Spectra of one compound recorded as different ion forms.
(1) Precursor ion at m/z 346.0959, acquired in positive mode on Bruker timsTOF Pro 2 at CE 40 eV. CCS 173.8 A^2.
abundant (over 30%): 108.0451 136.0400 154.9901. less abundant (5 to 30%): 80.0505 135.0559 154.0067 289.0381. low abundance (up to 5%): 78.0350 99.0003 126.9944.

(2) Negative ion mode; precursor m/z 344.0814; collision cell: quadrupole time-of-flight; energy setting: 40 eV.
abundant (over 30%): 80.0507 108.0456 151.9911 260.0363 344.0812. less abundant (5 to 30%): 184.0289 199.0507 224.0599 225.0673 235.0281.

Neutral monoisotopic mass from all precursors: 345.0886 from 346.0959 as [M+H]+; 345.0887 from 344.0814 as [M-H]-.
Question: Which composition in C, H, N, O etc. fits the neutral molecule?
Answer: C17H16ClN3O3
Question: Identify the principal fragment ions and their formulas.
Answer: from the [M-H]- precursor, 235.0281 C11H8ClN2O2-; 225.0673 C13H9N2O2-; 151.9911 C7H3ClNO-; 108.0456 C6H6NO-; 80.0507 C5H6N-
Question: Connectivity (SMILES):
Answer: Cn1ccc(C(=O)Nc2ccc(C(=O)NC3CC3)c(Cl)c2)cc1=O
